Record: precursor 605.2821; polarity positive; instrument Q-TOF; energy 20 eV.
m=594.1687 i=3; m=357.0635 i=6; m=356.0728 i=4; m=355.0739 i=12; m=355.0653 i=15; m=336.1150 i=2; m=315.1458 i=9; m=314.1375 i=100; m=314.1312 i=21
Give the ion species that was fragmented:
[2M+Na]+
Which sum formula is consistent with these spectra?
C16H21NO4
